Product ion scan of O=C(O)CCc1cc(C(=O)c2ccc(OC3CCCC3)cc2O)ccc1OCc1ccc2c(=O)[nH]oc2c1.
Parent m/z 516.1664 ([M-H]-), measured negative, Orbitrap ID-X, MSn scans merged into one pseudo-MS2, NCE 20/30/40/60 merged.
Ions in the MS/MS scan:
strong (>30%): 121.0656 [C8H9O-] 147.0449 [C9H7O2-] 281.0445 [C16H9O5-] 283.0601 [C16H11O5-] 351.1222 [C21H19O5-] 369.1328 [C21H21O6-] 516.1638 [C29H26NO8-]
medium (5-30%): 90.0348 [C6H4N-] 119.0501 [C8H7O-] 134.0246 [C7H4NO2-] 164.0351 [C8H6NO3-] 165.0554 [C9H9O3-]
